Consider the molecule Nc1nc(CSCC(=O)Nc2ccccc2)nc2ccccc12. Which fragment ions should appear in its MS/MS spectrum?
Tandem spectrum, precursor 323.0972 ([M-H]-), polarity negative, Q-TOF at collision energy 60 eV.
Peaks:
117.0454 (Intensität 100)
142.0408 (Intensität 26)
158.0721 (Intensität 16)
155.0486 (Intensität 12)
188.0286 (Intensität 10)
92.0511 (Intensität 10)
161.0174 (Intensität 9)
131.0381 (Intensität 6)
115.0298 (Intensität 2)
CCS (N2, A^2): 175.6
